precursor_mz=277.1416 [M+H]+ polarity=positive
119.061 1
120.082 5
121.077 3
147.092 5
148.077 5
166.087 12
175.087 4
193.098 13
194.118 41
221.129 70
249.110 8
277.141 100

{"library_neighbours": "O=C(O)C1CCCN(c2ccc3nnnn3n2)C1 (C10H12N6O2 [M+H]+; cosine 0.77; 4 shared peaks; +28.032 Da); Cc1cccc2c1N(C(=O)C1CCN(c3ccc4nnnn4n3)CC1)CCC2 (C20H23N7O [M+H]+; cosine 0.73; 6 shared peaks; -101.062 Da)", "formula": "C12H16N6O2", "fragments": "249.110 C10H13N6O2+", "groups": "ester; piperidine", "smiles": "CCOC(=O)C1CCCN(c2ccc3nnnn3n2)C1", "instrument": "Bruker timsTOF Pro 2", "collision_energy": "20 eV", "ccs": "163.6"}
